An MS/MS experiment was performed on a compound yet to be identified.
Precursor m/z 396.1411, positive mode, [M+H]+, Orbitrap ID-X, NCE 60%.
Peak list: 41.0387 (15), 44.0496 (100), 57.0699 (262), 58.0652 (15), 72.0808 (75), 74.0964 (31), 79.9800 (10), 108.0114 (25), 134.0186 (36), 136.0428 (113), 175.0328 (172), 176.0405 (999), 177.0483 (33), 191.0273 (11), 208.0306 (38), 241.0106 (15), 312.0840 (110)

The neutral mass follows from [M+H]+ as 396.1411 - 1.0073 = 395.1338 Da.
Elemental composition C18H25N3O3S2 (+0.2 ppm, RDBE 8), picked from 68 formulas within 5 ppm.
Consistent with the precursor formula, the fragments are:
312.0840 C13H18N3O2S2+, loss of C5H8O
176.0405 C9H8N2S+, loss of C9H18NO3S
175.0328 C9H7N2S+, loss of C9H19NO3S
136.0428 C4H10NO2S+, loss of C14H16N2OS
57.0699 C4H9+, loss of C14H17N3O3S2; butyl cation
Suggested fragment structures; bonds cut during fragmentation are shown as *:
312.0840 *Nc1nc(-c2ccc(S(=O)(=O)N(CC)CC)cc2)cs1
176.0405 *Nc1nc(-c2ccc(*)cc2)cs1
175.0328 *Nc1nc(-c2ccc(*)cc2)cs1
136.0428 *S(=O)(=O)N(CC)CC
Answer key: FASN-IN-1 (C18H25N3O3S2); SMILES CCC(C)C(=O)Nc1nc(-c2ccc(S(=O)(=O)N(CC)CC)cc2)cs1
